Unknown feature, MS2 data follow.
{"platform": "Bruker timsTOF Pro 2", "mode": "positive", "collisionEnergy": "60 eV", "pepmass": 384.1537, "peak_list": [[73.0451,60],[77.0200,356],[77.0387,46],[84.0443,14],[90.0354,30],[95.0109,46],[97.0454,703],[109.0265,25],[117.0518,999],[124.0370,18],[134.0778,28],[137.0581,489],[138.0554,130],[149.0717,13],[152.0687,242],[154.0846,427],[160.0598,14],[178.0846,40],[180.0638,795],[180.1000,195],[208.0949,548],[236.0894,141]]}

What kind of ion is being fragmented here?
[M+H]+
Give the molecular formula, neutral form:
C18H20F3N3O3
Name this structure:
3-[3-(4-methoxyphenyl)-1,2,4-oxadiazol-5-yl]-1-[3-(trifluoromethyl)piperidin-1-yl]propan-1-one
Molecular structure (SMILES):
COc1ccc(-c2noc(CCC(=O)N3CCCC(C(F)(F)F)C3)n2)cc1
